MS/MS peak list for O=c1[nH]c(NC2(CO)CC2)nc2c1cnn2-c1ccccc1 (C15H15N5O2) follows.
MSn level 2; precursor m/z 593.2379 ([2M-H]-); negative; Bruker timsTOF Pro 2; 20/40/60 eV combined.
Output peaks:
226.0737   6 | 240.0889   3 | 266.1054   3 | 268.1204   12 | 278.1045   4 | 296.1165   100
